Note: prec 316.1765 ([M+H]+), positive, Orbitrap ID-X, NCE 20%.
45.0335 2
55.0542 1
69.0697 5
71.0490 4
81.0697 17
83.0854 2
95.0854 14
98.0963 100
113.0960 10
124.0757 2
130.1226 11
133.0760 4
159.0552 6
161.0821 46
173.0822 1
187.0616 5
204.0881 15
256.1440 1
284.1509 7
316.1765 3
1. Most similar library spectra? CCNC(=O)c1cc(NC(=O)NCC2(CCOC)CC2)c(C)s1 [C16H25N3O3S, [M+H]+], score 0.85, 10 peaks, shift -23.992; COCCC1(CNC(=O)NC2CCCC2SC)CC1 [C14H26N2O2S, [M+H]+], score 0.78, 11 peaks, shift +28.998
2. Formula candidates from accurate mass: C12H26FNO7 (-0.3 ppm), C16H21N5O2 (-1.0 ppm), C11H24F3N5S (-3.9 ppm); 12 CHNOPSFCl formulas within 5 ppm
3. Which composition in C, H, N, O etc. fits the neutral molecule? C16H21N5O2
4. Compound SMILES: COCCC1(CNC(=O)Nc2cccc(-n3ccnn3)c2)CC1
